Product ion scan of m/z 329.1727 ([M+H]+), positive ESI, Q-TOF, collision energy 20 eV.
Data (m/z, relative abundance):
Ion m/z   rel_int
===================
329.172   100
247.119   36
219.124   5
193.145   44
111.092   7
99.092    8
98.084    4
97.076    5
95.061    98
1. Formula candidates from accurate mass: C16H20N6O2 (+2.0 ppm), C8H25ClN10S (-5.7 ppm), C9H25FN8S2 (+8.1 ppm), C11H18F2N10 (-9.1 ppm), C13H21F5N4 (-9.8 ppm); 45 CHNOPSFCl formulas within 10 ppm
2. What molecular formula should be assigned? C16H20N6O2
3. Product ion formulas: 247.119 C12H15N4O2+; 219.124 C11H15N4O+; 193.145 C10H17N4+; 111.092 C6H11N2+; 99.092 C5H11N2+; 98.084 C5H10N2+; 97.076 C5H9N2+; 95.061 C5H7N2+
4. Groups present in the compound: tertiary amine, piperazine, furan, imidazole
5. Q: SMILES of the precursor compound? Cn1ccnc1CN1CCN(Cc2nc(-c3ccco3)no2)CC1
